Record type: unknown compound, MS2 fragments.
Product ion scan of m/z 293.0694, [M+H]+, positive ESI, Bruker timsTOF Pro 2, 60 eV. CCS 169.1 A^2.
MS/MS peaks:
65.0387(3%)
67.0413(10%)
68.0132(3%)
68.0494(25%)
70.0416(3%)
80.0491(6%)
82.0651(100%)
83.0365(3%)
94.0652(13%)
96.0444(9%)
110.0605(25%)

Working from [M+H]+: M = 293.0694 - 1.0073 = 292.0621 Da.
Candidate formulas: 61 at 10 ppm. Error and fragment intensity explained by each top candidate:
C9H10F2N4O5 +0.7 ppm, 100%
C14H13ClN2O3 +2.2 ppm, 100%
C10H14F2N4S2 -2.3 ppm, 100%
C13H13N2O4P +2.8 ppm, 100%
C20H8N2O -5.3 ppm, 100%
Fragment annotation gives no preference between C14H13ClN2O3 and C20H8N2O; C14H13ClN2O3 is the formula (+2.2 ppm, RDBE 9).
Top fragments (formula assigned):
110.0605 C6H8NO+, loss of C8H6ClNO2
94.0652 C6H8N+, loss of C8H6ClNO3
82.0651 C5H8N+, loss of C9H6ClNO3
68.0494 C4H6N+, loss of C10H8ClNO3
67.0413 C4H5N+, loss of C10H9ClNO3
These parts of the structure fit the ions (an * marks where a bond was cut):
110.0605 *Cc1c(C)noc1C
Structure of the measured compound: 3-chloro-4-[(3,5-dimethyl-1,2-oxazol-4-yl)methoxy]-5-methoxybenzonitrile, C14H13ClN2O3, COc1cc(C#N)cc(Cl)c1OCc1c(C)noc1C.
